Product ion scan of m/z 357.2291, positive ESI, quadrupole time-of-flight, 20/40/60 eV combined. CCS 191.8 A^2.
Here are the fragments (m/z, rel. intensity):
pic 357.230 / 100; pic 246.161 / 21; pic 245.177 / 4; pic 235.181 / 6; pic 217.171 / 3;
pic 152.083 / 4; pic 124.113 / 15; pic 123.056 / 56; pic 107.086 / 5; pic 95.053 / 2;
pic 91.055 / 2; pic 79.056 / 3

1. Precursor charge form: [M+H]+
2. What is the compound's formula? C20H28N4O2
3. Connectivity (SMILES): Cc1[nH]nc(C(=O)N2CC3CCC2C(CNC(=O)C24CC(C2)C4)C3)c1C
